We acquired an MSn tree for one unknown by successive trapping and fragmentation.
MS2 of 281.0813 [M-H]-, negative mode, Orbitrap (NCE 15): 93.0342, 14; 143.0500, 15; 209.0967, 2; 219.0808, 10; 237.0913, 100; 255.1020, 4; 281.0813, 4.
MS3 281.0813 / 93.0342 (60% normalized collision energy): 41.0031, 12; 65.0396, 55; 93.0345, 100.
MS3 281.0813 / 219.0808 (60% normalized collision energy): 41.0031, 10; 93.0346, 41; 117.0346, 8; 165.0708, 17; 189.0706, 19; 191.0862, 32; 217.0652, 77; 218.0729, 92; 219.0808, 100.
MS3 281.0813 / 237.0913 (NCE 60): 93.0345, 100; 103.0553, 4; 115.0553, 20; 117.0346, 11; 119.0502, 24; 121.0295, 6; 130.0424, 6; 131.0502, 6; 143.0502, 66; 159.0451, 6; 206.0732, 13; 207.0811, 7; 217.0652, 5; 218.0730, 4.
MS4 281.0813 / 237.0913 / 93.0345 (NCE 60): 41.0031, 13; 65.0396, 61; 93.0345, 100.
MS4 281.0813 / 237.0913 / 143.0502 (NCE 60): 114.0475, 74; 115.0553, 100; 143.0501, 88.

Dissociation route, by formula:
C17H13O4-, minus C11H8O3 gives C6H5O-
C17H13O4-, minus CH2O3 gives C16H11O-
C17H13O4-, minus CO2 gives C16H13O2-, minus C10H8O gives C6H5O-
C17H13O4-, minus CO2 gives C16H13O2-, minus C6H6O gives C10H7O-
{"formula": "C17H14O4", "class": "Benzenoids > Phenols > 1-hydroxy-2-unsubstituted benzenoids", "smiles": "c1cc(O)ccc1C1OC(=O)C(Cc2ccccc2)=C1O"}
